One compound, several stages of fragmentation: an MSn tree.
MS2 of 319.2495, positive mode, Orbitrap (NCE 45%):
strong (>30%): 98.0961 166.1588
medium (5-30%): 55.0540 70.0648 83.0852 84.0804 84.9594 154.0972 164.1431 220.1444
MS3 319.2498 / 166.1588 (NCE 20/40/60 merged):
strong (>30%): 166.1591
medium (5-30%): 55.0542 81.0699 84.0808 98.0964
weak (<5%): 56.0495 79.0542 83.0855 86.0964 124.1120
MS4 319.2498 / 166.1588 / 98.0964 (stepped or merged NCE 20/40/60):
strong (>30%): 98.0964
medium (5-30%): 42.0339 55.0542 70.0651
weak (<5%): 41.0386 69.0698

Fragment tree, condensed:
C18H31N4O+, minus C7H11N3O gives C11H20N+, minus C5H8 gives C6H12N+
Precursor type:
[M+H]+
What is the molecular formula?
C18H30N4O
Report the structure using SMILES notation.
COCc1nc(C)cc(NC2CCN(CC3CCCC3)CC2)n1
